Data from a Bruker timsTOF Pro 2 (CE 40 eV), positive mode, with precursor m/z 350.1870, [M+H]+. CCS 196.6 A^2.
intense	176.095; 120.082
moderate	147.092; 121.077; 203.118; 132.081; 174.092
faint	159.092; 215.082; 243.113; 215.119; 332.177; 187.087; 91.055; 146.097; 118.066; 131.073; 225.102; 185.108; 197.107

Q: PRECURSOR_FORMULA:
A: C21H24N3O2+
Q: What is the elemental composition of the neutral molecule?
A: C21H23N3O2
Q: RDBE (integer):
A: 12
Q: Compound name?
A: 7-{[1-(4-methylphenyl)-2-oxopyrrolidin-3-yl]amino}-2,3,4,5-tetrahydro-1H-1-benzazepin-2-one
Q: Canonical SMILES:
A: c1cc(C)ccc1N1CCC(Nc2ccc3c(c2)CCCC(=O)N3)C1=O
